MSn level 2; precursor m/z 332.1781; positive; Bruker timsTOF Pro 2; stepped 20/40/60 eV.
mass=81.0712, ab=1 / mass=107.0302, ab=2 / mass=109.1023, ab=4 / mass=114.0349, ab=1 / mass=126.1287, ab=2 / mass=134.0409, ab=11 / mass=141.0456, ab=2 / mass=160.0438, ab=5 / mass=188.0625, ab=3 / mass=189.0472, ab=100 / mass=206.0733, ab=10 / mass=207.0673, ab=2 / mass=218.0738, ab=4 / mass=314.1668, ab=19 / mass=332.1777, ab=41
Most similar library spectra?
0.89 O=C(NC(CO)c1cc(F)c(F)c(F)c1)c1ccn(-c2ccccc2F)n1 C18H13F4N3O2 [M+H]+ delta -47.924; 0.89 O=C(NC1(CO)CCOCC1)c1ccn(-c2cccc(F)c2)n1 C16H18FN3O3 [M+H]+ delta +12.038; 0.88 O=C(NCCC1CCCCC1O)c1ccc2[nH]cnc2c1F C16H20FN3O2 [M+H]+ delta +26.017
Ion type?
[M+H]+
Possible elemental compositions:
C17H27ClFNO2 (-1.8 ppm), C18H22FN3O2 (+3.7 ppm), C17H30ClNOS (-8.6 ppm), C11H27F2N5S2 (+9.8 ppm); 36 CHNOPSFCl formulas within 10 ppm
Neutral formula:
C18H22FN3O2
Assign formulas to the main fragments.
314.1668 C18H21FN3O+, 218.0738 C11H9FN3O+, 206.0733 C10H9FN3O+, 189.0472 C10H6FN2O+, 160.0438 C9H5FN2+, 109.1023 C8H13+
Which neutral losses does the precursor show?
H2O (water) to 314.1668
Anyone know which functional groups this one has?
amide; alcohol; benzene ring; pyrazole; aryl fluoride
Give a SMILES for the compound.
O=C(NCC1(CCO)CCCC1)c1ccn(-c2cccc(F)c2)n1
